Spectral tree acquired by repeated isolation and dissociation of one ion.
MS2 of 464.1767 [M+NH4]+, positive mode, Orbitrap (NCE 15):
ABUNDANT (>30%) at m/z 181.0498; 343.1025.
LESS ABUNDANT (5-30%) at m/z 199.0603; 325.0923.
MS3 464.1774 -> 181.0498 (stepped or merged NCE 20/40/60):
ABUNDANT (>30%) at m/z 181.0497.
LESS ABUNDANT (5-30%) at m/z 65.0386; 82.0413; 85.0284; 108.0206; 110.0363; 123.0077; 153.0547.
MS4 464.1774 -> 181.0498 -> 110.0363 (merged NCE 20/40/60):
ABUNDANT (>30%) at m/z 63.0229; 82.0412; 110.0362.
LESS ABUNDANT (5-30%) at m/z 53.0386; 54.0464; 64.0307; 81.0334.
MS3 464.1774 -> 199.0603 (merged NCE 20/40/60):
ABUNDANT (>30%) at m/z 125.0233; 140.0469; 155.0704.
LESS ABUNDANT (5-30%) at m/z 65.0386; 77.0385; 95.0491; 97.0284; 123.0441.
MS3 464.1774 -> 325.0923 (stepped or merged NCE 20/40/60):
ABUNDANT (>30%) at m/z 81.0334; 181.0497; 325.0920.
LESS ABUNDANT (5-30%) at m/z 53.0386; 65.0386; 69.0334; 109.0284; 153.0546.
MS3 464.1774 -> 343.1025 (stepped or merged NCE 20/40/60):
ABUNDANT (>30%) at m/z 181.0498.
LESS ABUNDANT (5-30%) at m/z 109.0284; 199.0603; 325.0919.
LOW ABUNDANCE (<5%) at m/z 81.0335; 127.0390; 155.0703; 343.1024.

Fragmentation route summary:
C19H30NO12+ -(C10H21NO8)-> C9H9O4+ -(C3H3O2)-> C6H6O2+
C19H30NO12+ -(C10H19NO7)-> C9H11O5+
C19H30NO12+ -(C4H13NO4)-> C15H17O8+
C19H30NO12+ -(C4H11NO3)-> C15H19O9+
Question: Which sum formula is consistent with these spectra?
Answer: C19H26O12
Question: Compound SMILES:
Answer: CC(C)(OC1OC(COC(=O)c2cc(OC)c(O)c(OC)c2)C(O)C(O)C1O)C(=O)O
